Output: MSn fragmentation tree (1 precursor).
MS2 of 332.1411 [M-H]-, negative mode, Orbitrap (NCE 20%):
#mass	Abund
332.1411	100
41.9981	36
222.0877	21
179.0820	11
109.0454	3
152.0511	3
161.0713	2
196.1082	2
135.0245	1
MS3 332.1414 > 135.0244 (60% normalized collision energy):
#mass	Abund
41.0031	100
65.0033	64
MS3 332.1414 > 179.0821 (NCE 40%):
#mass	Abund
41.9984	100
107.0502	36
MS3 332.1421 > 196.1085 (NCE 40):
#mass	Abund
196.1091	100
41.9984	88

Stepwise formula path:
C17H19FN3O3- -(C8H8FNO)-> C9H11N2O2-
C17H19FN3O3- -(C8H5FO)-> C9H14N3O2-
- Which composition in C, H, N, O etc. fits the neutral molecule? C17H20FN3O3
- SMILES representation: Cc1noc(C2CC(O)C(CNC(=O)Cc3ccc(F)cc3)C2)n1
